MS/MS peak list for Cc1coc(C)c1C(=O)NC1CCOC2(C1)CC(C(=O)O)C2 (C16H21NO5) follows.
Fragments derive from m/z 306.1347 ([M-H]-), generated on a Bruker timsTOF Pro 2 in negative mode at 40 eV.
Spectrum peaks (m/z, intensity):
Major (above 30% of base peak):
95.0506, 138.0556, 149.0483, 164.0712
Moderate (5-30%):
93.0343, 122.0595, 123.0326, 136.0761, 137.0609, 148.0773, 162.0542, 167.0712, 210.0766, 217.1107, 232.1342, 306.1348
Collision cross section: 187.3
